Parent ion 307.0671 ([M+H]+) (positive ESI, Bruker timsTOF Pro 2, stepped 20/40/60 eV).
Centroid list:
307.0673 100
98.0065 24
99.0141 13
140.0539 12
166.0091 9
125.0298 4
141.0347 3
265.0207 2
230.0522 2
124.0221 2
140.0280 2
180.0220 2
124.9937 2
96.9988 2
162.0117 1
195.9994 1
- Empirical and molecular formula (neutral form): C15H15ClN2OS
- Enter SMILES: Cc1cccc(Cl)c1NC(=O)c1cnc(CC2CC2)s1
